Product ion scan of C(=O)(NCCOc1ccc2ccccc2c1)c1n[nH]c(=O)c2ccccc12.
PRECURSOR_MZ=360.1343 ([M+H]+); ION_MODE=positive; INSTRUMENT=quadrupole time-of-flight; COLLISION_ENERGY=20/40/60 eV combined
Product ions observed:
90.0338 111
102.0342 25
117.0451 72 C7H5N2+
130.0292 88 C8H4NO+
145.0402 186 C8H5N2O+
172.0511 458 C9H6N3O+
173.0353 115 C9H5N2O2+
216.0775 999 C11H10N3O2+
360.1339 70 C21H18N3O3+
CCS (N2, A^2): 176.5
